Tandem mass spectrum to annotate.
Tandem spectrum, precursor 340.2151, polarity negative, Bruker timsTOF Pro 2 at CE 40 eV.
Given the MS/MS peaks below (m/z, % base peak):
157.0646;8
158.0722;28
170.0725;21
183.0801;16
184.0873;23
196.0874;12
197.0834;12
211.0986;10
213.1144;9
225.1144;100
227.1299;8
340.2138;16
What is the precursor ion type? [M-H]-. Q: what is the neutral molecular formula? C19H27N5O. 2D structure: CCC(C)(C)NC(=O)CN1CCCC1c1nc(-c2ccccc2)n[nH]1.
